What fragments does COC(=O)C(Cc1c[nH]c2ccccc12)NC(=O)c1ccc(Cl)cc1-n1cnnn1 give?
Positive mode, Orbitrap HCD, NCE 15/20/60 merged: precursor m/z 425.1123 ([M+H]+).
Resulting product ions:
[115.054, 6.4](C9H7+) [123.994, 23.6](C6H3ClN+) [130.065, 13.8](C9H8N+) [132.080, 5.4](C9H10N+) [142.065, 7.6](C10H8N+) [143.073, 9.0](C10H9N+) [144.044, 4.0] [145.052, 10.3] [154.005, 5.4](C7H5ClNO+) [160.075, 57.2](C10H10NO+) [170.060, 10.8](C11H8NO+) [179.000, 41.9] [196.027, 17.0] [202.086, 100.0](C12H12NO2+) [219.113, 4.9](C12H15N2O2+) [220.027, 3.2] [320.058, 4.7] [337.085, 3.1] [354.100, 4.6] [382.095, 3.2]
